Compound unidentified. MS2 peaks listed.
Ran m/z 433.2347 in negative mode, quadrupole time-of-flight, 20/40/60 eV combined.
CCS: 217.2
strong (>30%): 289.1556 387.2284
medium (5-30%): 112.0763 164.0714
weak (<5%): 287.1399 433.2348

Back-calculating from [M+HCOO]-, 433.2347 - 44.9982 yields a neutral mass of 388.2365 Da.
Taking C22H32N2O4 from the 45 candidates at 10 ppm (+0.7 ppm error, RDBE 8).
Top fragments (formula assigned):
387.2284 C22H31N2O4-, loss of formic acid from the adduct (CH2O2)
289.1556 C16H21N2O3-, loss of C7H12O3
164.0714 C9H10NO2-, loss of C14H23NO4
112.0763 C6H10NO-, loss of C17H23NO5
Give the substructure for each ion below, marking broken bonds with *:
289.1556 *CC(=O)NC1CCN(C(=O)c2ccc(OCC)cc2)CC1
164.0714 *N(*)C(=O)c1ccc(OCC)cc1
112.0763 *C(=O)N1CCC(*)CC1
Matched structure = N-[1-(4-ethoxybenzoyl)piperidin-4-yl]-2-(1-hydroxycyclohexyl)acetamide, C22H32N2O4, O=C(c1ccc(OCC)cc1)N1CCC(NC(=O)CC2(O)CCCCC2)CC1
